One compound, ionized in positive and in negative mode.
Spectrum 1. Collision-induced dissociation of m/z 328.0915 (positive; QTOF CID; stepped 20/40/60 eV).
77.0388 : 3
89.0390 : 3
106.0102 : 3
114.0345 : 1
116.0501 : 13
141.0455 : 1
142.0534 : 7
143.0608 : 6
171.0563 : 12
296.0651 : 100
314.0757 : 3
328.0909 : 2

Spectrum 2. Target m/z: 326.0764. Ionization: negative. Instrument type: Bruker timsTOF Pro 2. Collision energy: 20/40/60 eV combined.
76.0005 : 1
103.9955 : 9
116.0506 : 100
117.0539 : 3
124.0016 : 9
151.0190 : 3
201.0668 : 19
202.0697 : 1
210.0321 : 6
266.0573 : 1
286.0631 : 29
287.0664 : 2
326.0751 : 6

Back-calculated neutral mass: 327.0842 from 328.0915 as [M+H]+, 327.0837 from 326.0764 as [M-H]-.
FORMULA	C14H12F3N3O3
FRAGMENTS	from the [M+H]+ precursor, 296.0651 C13H9F3N3O2+, 143.0608 C9H7N2+
SMILES	COC(=O)c1cc(C(=O)NCC(F)(F)F)n(-c2ccccc2)n1
